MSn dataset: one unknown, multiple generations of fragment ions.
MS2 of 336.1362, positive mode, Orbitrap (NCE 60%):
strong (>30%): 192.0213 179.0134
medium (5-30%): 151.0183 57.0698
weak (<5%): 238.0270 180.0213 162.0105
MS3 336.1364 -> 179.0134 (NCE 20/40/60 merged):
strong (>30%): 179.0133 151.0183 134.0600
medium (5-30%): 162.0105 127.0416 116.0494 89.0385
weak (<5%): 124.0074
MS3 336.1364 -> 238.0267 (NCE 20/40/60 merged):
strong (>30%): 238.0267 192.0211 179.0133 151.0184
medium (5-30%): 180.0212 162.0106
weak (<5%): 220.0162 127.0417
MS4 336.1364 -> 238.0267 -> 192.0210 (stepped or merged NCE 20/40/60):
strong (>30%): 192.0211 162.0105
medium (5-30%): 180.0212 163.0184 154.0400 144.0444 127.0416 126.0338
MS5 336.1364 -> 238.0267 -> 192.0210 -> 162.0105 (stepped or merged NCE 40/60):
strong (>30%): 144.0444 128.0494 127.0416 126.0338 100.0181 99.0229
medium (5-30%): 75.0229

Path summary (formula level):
C18H23ClNO3+ -(C7H14)-> C11H9ClNO3+ -(CH2O2)-> C10H7ClNO+ -(CH2O)-> C9H5ClN+
Note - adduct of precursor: [M+H]+. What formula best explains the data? C18H22ClNO3. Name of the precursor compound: Cloquintocet-mexyl. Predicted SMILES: CCCCCC(C)OC(=O)COc1ccc(Cl)c2cccnc12.
